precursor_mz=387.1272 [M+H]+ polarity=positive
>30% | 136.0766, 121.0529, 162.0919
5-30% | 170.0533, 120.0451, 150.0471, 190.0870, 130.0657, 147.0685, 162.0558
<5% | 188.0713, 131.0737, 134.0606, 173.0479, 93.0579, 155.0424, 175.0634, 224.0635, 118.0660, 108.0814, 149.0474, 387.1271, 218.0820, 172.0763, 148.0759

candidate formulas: C11H23FN6O4S2 (-1.8 ppm), C19H16F2N4O3 (+2.3 ppm), C14H25ClF2N4S2 (+5.7 ppm), C19H19ClF4N2 (+6.8 ppm), C14H24F6OS2 (+6.9 ppm); 148 CHNOPSFCl formulas within 10 ppm
formula: C19H16F2N4O3
fragments: 170.0533 C7H6F2N3+; 162.0919 C10H12NO+
smiles: FC(F)c1ccc(-c2noc(C3CC(=O)N(c4ccccc4OC)C3)n2)cn1
instrument: Bruker timsTOF Pro 2
collision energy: 40 eV
ccs: 193.3
